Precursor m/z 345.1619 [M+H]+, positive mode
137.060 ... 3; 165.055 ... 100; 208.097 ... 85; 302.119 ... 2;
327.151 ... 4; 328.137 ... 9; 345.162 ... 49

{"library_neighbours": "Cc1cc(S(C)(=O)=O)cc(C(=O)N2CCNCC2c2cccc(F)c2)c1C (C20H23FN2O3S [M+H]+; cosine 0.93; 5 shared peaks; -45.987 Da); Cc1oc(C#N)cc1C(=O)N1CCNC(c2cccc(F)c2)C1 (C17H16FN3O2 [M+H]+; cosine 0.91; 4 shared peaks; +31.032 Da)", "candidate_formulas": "C11H28N4O4S2 (-1.7 ppm), C19H21FN2O3 (+2.9 ppm), C10H25ClN6O5 (-8.3 ppm); 62 CHNOPSFCl formulas within 10 ppm", "formula": "C19H21FN2O3", "groups": "amide; methoxy; secondary amine; benzene ring; piperazine; aryl fluoride", "smiles": "N1CCN(C(=O)c2cc(OC)cc(OC)c2)C(c2cccc(F)c2)C1", "instrument": "Bruker timsTOF Pro 2", "collision_energy": "20 eV", "ccs": "183.4"}
